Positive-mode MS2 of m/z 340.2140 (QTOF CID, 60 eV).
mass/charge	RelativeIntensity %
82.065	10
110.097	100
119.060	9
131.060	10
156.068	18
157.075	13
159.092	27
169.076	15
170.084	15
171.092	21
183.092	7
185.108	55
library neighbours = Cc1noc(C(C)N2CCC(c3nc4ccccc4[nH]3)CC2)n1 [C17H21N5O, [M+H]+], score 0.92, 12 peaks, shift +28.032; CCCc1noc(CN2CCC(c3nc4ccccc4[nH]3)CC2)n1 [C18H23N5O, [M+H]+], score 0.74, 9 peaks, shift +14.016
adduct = [M+H]+
formula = C19H25N5O
smiles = CC(C)c1noc(C(C)N2CCC(c3nc4ccccc4[nH]3)CC2)n1
